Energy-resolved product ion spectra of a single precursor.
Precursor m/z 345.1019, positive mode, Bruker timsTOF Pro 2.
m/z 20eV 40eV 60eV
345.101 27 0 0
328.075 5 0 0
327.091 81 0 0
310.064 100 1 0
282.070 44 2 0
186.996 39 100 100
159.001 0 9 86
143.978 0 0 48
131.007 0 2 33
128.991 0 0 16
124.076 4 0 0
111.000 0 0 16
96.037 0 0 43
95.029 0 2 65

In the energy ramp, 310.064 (C15H14ClFNO3+) starts as the base peak and 186.996 (C8H5ClFO2+) ends as it.
Adduct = [M+H]+
Fragments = 327.091 C15H17ClFN2O3+, 310.064 C15H14ClFNO3+, 282.070 C14H14ClFNO2+, 186.996 C8H5ClFO2+, 159.001 C7H5ClFO+, 143.978 C6H2ClFO+, 131.007 C6H5ClF+, 128.991 C6H3ClF+
Formula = C15H18ClFN2O4
Smiles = COc1cc(Cl)c(F)c(C(=O)N2CCCC(O)(CC(N)=O)C2)c1
